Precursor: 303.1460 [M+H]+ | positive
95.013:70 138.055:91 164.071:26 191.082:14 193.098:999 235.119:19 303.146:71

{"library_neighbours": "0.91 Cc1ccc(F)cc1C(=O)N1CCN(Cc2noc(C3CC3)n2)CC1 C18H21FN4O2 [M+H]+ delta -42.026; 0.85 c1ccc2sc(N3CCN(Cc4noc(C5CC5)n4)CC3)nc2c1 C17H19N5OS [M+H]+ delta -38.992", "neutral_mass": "302.1379", "candidate_formulas": "C13H23N2O4P (-2.7 ppm), C15H18N4O3 (+2.8 ppm), C15H26O2S2 (+4.3 ppm), C15H21ClF2N2 (+8.6 ppm), C10H16F2N8O (-9.2 ppm); 31 CHNOPSFCl formulas within 10 ppm", "formula": "C15H18N4O3", "smiles": "O=C(c1ccoc1)N1CCN(Cc2noc(C3CC3)n2)CC1", "instrument": "Bruker timsTOF Pro 2", "collision_energy": "20 eV", "ccs": "175.8"}
